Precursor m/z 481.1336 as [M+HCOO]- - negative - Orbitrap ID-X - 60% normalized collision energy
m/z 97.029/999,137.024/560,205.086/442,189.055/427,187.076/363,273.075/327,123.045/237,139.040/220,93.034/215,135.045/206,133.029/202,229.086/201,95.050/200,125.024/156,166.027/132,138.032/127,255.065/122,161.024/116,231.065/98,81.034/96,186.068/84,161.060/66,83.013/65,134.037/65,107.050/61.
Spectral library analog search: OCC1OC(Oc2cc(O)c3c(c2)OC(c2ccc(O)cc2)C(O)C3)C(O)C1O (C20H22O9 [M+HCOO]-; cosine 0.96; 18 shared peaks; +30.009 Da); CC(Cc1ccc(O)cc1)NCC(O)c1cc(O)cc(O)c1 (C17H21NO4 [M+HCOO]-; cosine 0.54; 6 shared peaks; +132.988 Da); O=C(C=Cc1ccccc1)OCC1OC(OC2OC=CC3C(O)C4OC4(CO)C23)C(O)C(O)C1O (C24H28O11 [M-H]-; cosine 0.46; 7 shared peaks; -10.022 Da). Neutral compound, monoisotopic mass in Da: 436.1369. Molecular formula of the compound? C21H24O10. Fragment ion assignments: 273.075 C15H13O5-, 189.055 C11H9O3-, 187.076 C12H11O2-, 139.040 C7H7O3-, 137.024 C7H5O3-, 123.045 C7H7O2-, 97.029 C5H5O2-, 93.034 C6H5O-. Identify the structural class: Phenylpropanoids and polyketides > Flavonoids > Flavonoid glycosides. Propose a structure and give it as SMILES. c1cc(O)ccc1C1Oc2cc(OC3OC(CO)C(O)C(O)C3O)cc(O)c2CC1O.
